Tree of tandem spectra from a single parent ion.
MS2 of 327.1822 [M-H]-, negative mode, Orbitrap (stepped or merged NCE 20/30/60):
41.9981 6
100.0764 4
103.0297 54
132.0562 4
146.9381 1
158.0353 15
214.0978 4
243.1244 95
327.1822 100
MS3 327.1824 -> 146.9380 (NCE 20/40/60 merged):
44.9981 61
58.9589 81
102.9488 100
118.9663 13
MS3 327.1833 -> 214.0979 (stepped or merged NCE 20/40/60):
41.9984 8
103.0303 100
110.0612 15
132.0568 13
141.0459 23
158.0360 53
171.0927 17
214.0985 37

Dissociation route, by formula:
C18H23N4O2- -(C6H11NO)-> C12H12N3O-
1. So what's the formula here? C18H24N4O2
2. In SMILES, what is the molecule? CCC(C)C(=O)N1CCCC(C(=O)NCc2ccnc(C#N)c2)C1
